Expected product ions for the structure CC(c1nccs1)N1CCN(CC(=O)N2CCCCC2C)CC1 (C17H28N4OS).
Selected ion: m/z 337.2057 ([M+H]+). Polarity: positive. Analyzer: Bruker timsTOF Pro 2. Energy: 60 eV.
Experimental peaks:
above 30% of base peak: 125.1077 [C7H13N2+]; 82.0652 [C5H8N+] | 5-30%: 97.0762 [C5H9N2+]; 112.0218 [C5H6NS+]; 98.0836 [C5H10N2+]; 70.0651 [C4H8N+]; 112.0999 [C6H12N2+]; 83.0606 [C4H7N2+]; 110.0841 [C6H10N2+]; 84.0809 [C5H10N+]; 112.1124 [C7H14N+]; 96.0810 [C6H10N+] | below 5%: 94.0651 [C6H8N+]; 98.0962 [C6H12N+]; 67.0416 [C4H5N+]; 99.0920 [C5H11N2+]; 68.0498 [C4H6N+]; 96.0687 [C5H8N2+]; 80.0496 [C5H6N+]; 95.0611 [C5H7N2+]
Ion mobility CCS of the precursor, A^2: 184.3
